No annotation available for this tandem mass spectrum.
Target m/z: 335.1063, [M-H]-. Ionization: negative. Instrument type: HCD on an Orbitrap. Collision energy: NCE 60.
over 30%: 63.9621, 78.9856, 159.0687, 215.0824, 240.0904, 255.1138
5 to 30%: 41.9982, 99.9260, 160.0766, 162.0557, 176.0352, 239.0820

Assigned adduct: [M-H]-. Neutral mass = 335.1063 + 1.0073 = 336.1136 Da.
Within 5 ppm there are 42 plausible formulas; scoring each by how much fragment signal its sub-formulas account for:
C11H21ClN6O2S +0.2 ppm, 79%
C10H21N6O3PS +0.7 ppm, 79%
C9H17FN8O3S +2.2 ppm, 99%
C16H20N2O4S -2.4 ppm, 99%
C8H22ClFN6O3S -3.2 ppm, 88%
Fragment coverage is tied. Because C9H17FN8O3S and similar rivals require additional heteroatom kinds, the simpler C16H20N2O4S is chosen (-2.4 ppm; RDBE 8).
Diagnostic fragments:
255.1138 C15H15N2O2-, loss of CH4O2S
240.0904 C14H12N2O2-, loss of C2H7O2S
215.0824 C12H11N2O2-, loss of C4H8O2S
159.0687 C10H9NO-, loss of C6H10NO3S
78.9856 CH3O2S-, loss of C15H16N2O2
Bond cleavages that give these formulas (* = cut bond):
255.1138 *C1CCN(C(=O)c2ccc3c(c2)C(C)(C)C(=O)N3)C1
159.0687 *c1ccc2c(c1)C(C)(C)C(=O)N2
78.9856 *S(C)(=O)=O
Structure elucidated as CC1(C)C(=O)Nc2ccc(C(=O)N3CCC(S(C)(=O)=O)C3)cc21; its formula is C16H20N2O4S.
